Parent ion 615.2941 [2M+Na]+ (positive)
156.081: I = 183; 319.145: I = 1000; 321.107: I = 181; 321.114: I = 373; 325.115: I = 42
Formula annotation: C15H21FN2O3
Canonical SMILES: O=C(NCCOc1cccc(F)c1)NC1CCC(O)CC1
What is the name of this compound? 1-[2-(3-fluorophenoxy)ethyl]-3-(4-hydroxycyclohexyl)urea
Instrument: Bruker timsTOF Pro 2
Collision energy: 40 eV
Collision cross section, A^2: 239.2
